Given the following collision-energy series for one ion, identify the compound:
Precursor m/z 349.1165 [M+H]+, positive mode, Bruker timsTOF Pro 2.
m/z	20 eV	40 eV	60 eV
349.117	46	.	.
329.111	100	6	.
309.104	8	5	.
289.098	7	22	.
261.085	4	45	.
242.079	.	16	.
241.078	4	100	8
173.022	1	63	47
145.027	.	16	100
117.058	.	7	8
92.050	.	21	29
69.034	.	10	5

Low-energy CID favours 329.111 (C18H15F2N2O2+), whereas high-energy CID favours 145.027 (C7H4F3+).
{"fragments": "329.111 C18H15F2N2O2+, 289.098 C18H13N2O2+, 173.022 C8H4F3O+, 145.027 C7H4F3+, 69.034 C4H5O+", "formula": "C18H15F3N2O2", "smiles": "c1ccc(C(=O)Nc2cccc(NC(=O)C3CC3)c2)c(C(F)(F)F)c1"}
